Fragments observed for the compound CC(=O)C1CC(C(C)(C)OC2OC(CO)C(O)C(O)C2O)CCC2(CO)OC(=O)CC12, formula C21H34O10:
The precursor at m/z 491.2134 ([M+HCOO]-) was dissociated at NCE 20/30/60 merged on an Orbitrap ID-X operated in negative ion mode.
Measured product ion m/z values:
        m/z  intensidad
-----------------------
    44.9979          24
    57.0342           5
    59.0135          53
    71.0135          30
    73.0292           5
    85.0292          13
    89.0242          16
   101.0242          16
   113.0243          10
   119.0349           9
   161.0455          17
   235.1332          12
   283.1537          10
   415.1952          40
   445.2059         100
   491.2121           8
